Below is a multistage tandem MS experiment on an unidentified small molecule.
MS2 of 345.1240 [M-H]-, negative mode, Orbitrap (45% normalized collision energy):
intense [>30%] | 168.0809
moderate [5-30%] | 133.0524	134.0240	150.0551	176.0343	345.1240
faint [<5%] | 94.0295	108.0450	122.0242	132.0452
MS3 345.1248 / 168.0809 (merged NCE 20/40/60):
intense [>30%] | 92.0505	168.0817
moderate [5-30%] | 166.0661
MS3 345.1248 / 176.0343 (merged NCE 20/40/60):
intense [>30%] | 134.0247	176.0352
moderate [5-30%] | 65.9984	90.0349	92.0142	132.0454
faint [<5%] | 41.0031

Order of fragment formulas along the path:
C21H17N2O3-, minus C9H7NO3 gives C12H10N-
C21H17N2O3-, minus C12H11N gives C9H6NO3-
{"formula": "C21H18N2O3", "smiles": "c1ccc(NC(C)=O)cc1OC(=O)N(c1ccccc1)c1ccccc1"}
